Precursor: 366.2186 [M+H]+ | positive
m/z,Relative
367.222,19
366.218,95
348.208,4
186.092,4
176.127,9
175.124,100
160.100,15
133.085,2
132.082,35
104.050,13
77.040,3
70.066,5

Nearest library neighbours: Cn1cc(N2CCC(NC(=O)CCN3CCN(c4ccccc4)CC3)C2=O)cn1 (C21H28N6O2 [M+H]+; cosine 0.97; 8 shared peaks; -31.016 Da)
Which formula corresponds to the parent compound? C22H27N3O2
What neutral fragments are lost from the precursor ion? H2O (water) to 348.208
Which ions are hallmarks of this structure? 77.040 = phenyl
Name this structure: N-(2-hydroxy-2,3-dihydro-1H-inden-1-yl)-3-(4-phenylpiperazin-1-yl)propanamide
SMILES: O=C(CCN1CCN(c2ccccc2)CC1)NC1c2ccccc2CC1O
Instrument: Bruker timsTOF Pro 2
Energy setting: 20/40/60 eV combined
Collision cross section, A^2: 199.6
